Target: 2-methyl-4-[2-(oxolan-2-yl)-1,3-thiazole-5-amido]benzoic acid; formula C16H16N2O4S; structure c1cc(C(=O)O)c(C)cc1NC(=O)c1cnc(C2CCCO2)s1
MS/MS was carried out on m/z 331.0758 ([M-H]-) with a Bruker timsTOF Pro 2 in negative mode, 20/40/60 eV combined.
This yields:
# High (over 30%)
331.075 [C16H15N2O4S-]; 176.035 [C9H6NO3-]; 132.045 [C8H6NO-]
# Mid (5 to 30%)
154.033 [C7H8NOS-]
